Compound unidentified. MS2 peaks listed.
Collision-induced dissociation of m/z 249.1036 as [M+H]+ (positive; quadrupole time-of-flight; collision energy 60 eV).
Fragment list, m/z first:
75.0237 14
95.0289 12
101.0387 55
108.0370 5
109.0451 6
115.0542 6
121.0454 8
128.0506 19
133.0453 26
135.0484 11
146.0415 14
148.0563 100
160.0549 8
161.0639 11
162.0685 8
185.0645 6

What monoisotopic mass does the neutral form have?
248.0961
Give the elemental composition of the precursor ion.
C13H14FN2O2+
Peak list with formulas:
148.0563 C9H7FN+; 146.0415 C9H5FN+; 95.0289 C6H4F+
Which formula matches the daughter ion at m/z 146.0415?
C9H5FN+
Loss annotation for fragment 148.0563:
C4H7NO2
Notable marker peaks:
109.0451 = fluorobenzyl
Give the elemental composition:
C13H13FN2O2
Determine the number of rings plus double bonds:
8
Functional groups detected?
amide, aniline nitrogen, benzene ring, furan, aryl fluoride
Assigned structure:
NC(=O)CN(Cc1ccco1)c1cccc(F)c1
